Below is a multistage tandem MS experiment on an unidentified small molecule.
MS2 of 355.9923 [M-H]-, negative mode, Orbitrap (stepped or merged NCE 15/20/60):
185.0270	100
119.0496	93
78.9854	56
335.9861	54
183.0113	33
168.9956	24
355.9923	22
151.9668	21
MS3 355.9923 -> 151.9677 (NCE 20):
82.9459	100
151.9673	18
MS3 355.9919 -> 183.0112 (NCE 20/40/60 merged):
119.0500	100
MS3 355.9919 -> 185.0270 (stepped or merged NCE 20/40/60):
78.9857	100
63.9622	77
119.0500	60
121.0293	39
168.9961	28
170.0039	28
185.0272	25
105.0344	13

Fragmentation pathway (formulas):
C12H13Cl2FNO4S- -(C8H9FO3S)-> C4H4Cl2NO-
C12H13Cl2FNO4S- -(C4H6Cl2FNO)-> C8H7O3S-
C12H13Cl2FNO4S- -(C4H4Cl2FNO)-> C8H9O3S-
Which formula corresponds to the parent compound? C12H14Cl2FNO4S. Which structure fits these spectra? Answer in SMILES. CS(=O)(=O)c1ccc(C(O)C(CF)NC(=O)C(Cl)Cl)cc1. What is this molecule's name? Florfenicol.
